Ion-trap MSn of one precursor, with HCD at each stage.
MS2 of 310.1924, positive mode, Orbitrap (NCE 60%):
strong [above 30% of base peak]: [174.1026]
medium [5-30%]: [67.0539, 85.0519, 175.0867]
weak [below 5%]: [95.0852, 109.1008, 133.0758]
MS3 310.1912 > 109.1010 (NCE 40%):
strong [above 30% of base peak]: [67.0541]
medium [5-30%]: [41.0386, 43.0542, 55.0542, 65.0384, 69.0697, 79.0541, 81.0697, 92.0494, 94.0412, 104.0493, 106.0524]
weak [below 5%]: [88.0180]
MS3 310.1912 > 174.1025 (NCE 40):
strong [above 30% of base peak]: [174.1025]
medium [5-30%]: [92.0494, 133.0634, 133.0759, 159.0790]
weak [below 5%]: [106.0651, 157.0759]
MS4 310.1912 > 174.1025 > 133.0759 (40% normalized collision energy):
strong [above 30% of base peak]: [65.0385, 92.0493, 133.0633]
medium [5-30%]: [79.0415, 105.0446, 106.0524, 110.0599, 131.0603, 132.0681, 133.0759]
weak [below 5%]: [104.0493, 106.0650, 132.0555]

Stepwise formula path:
C19H24N3O+ -(C11H11N3O)-> C8H13+
C19H24N3O+ -(C9H12O)-> C10H12N3+ -(C2H3N)-> C8H9N2+
Question: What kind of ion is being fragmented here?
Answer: [M+H]+
Question: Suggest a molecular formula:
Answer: C19H23N3O
Question: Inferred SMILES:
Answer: c1cc2nc(C)c(C)nc2cc1NC(=O)CC1CC2CCC1C2
Question: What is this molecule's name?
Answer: 2-bicyclo[2.2.1]hept-2-yl-N-(2,3-dimethylquinoxalin-6-yl)acetamide
